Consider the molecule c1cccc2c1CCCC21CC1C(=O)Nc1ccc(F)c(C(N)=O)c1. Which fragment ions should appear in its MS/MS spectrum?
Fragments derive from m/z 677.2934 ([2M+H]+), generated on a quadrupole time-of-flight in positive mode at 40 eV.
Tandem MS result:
++ 5-30% at m/z 185.0964 [C13H13O+].
+++ 30-100% at m/z 339.1505 [C20H20FN2O2+].
